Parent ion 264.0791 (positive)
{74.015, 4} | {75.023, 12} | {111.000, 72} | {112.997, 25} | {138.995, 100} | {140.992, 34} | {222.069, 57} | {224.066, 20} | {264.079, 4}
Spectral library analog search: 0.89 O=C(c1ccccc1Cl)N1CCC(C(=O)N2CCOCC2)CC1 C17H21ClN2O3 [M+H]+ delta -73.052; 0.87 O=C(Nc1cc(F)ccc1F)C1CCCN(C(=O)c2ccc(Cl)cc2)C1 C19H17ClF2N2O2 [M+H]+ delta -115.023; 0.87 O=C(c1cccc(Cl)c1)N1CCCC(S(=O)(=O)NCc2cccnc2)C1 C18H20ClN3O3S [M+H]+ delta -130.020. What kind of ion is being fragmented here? [M+H-NH3]+. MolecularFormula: C14H17ClN2O2. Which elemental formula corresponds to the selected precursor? C14H15ClNO2+. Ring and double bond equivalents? 7. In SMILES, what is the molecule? NC(=O)CC1CCCCN1C(=O)c1cccc(Cl)c1. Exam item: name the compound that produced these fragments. 2-[1-(3-chlorobenzoyl)piperidin-2-yl]acetamide. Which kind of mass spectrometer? Bruker timsTOF Pro 2. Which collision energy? stepped 20/40/60 eV. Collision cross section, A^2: 157.2.
